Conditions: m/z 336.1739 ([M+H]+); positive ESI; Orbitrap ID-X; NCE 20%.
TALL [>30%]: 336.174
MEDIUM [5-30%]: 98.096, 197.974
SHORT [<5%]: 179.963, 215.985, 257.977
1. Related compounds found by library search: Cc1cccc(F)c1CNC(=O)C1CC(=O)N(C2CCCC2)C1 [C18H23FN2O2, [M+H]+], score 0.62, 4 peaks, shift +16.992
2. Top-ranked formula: C17H25N3O2S
3. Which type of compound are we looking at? Indoles
4. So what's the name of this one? naratriptan
5. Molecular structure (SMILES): CNS(=O)(=O)CCc1ccc2[nH]cc(C3CCN(C)CC3)c2c1
